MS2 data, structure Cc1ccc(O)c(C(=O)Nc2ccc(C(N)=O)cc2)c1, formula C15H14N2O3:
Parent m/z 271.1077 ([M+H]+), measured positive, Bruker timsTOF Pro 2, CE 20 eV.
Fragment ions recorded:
ABUNDANT: 135.045 [C8H7O2+],137.071 [C7H9N2O+],271.108 [C15H15N2O3+]
LESS ABUNDANT: 94.066 [C6H8N+],120.045 [C7H6NO+],228.103 [C14H14NO2+]
LOW ABUNDANCE: 163.051 [C8H7N2O2+]
